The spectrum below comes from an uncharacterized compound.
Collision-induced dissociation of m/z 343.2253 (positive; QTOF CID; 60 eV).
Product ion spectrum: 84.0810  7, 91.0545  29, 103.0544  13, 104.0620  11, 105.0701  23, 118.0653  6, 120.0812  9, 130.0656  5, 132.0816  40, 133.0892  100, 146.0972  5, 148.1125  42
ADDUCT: [M+H]+
FORMULA: C18H26N6O
SMILES: CN(C)CC(NC(=O)c1cn(C2CCNCC2)nn1)c1ccccc1
